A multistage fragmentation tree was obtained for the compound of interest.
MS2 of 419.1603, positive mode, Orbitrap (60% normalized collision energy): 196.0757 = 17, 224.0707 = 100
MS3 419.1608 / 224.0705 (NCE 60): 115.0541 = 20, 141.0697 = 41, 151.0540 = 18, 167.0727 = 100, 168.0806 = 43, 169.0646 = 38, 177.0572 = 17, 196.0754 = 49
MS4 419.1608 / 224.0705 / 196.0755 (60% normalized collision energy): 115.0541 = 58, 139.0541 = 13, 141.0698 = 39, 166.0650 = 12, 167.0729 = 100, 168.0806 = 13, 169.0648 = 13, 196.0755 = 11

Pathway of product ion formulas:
C24H23N2O5+, minus C10H13NO3 gives C14H10NO2+, minus CO gives C13H10NO+
adduct: [M+NH4]+
formula: C24H19NO5
smiles: c1cc(OC(C)=O)ccc1C1(c2ccc(OC(C)=O)cc2)C(=O)Nc2ccccc21
name: Oxyphenisatin acetate
